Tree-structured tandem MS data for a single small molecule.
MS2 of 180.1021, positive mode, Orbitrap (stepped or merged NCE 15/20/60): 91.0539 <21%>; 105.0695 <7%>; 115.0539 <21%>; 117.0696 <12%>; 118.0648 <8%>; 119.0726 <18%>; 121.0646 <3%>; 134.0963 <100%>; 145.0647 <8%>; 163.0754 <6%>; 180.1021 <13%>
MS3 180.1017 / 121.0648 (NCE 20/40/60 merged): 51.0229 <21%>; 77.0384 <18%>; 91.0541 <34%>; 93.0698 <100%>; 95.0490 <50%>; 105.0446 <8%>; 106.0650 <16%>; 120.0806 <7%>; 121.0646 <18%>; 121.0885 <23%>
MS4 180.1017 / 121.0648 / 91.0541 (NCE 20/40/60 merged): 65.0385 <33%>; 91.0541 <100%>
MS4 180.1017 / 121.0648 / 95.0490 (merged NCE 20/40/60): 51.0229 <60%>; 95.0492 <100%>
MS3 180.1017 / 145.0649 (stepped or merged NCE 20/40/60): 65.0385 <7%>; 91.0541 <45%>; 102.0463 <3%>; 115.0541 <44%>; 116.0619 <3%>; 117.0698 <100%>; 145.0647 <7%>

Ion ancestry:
C10H14NO2+, minus C2H5NO gives C8H9O+, minus CH2O gives C7H7+
C10H14NO2+, minus C2H5NO gives C8H9O+, minus C2H2 gives C6H7O+
C10H14NO2+, minus H5NO gives C10H9O+
1. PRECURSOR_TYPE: [M+H]+
2. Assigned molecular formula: C10H13NO2
3. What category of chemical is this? Carboxylic acids and derivatives
4. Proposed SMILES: Cc1cccc(CC(N)C(=O)O)c1
5. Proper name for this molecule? 3-Methyl-L-phenylalanine
